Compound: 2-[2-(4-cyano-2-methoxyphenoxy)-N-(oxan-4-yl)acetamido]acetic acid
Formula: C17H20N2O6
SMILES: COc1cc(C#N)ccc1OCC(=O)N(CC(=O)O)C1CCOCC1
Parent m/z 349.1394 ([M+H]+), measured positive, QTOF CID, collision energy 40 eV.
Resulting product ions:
m/z 147.0320 intensiteit 100 "C8H5NO2+", m/z 162.0555 intensiteit 55 "C9H8NO2+", m/z 146.0240 intensiteit 12 "C8H4NO2+", m/z 85.0641 intensiteit 10 "C5H9O+", m/z 67.0544 intensiteit 9 "C5H7+", m/z 88.0393 intensiteit 7 "C3H6NO2+", m/z 132.0448 intensiteit 5 "C8H6NO+", m/z 128.0705 intensiteit 5 "C6H10NO2+"
CCS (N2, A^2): 186.5
